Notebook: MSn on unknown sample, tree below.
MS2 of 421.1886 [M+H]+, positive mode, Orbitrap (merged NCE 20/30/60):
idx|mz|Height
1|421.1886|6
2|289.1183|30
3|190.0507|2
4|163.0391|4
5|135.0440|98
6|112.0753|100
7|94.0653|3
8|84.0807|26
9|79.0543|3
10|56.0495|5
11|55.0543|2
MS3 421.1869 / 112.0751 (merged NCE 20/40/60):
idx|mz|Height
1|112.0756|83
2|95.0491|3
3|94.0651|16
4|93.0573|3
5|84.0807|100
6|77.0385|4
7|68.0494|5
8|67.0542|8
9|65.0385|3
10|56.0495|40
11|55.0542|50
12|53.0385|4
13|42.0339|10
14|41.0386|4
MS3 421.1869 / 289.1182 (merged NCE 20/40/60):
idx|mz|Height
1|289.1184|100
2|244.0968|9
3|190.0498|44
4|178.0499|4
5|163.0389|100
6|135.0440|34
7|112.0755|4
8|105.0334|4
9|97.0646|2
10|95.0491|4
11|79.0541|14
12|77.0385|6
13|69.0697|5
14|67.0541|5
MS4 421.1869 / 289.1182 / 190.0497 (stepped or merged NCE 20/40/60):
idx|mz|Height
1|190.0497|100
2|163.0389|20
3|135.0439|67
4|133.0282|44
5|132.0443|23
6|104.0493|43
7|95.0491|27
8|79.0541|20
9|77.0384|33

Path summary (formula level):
C23H25N4O4+, minus C17H15N3O3 gives C6H10NO+
FORMULA: C23H24N4O4
SMILES: Cc1ccccc1-c1noc(N2CCC(C(=O)NCc3ccc4c(c3)OCO4)CC2)n1
NAME: N-[(2H-1,3-BENZODIOXOL-5-YL)METHYL]-1-[3-(2-METHYLPHENYL)-1,2,4-OXADIAZOL-5-YL]PIPERIDINE-4-CARBOXAMIDE
